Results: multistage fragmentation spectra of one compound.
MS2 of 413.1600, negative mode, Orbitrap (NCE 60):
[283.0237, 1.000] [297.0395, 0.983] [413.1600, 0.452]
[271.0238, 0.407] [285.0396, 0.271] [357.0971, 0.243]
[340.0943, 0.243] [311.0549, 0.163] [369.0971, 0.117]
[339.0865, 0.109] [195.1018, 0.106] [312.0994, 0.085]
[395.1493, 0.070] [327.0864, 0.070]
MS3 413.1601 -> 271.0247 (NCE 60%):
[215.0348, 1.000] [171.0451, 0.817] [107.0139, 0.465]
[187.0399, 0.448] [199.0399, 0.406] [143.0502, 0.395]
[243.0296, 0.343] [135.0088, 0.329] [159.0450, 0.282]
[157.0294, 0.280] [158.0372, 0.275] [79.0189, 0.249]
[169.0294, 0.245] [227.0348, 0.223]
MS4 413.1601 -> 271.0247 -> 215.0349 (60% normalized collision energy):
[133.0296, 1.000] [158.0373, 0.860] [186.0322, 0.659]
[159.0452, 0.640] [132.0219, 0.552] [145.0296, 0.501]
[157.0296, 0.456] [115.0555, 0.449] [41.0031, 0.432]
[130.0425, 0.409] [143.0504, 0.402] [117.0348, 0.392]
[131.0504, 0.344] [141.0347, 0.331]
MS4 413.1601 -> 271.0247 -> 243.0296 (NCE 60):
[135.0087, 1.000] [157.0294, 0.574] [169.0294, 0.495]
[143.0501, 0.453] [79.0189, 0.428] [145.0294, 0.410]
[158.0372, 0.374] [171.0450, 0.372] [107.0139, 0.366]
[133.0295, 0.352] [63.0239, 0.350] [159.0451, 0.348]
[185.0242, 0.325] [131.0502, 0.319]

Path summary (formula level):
C23H25O7- -(C9H18O)-> C14H7O6- -(C2O2)-> C12H7O4-
C23H25O7- -(C9H18O)-> C14H7O6- -(CO)-> C13H7O5-
Identify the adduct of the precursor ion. [M-H]-
Composition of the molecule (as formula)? C23H26O7
Pathway, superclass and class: Shikimates and Phenylpropanoids > Xanthones > Plant xanthones
Name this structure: Garcinone C
Enter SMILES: CC(C)=CCc1c(O)cc2oc3cc(O)c(O)c(CCC(C)(C)O)c3c(=O)c2c1O
